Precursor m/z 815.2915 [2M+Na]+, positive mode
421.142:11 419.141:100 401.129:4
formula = C22H24N2O3S
fragments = 401.129 C22H22N2NaO2S+
instrument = Bruker timsTOF Pro 2
collision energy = 60 eV
ccs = 282.3
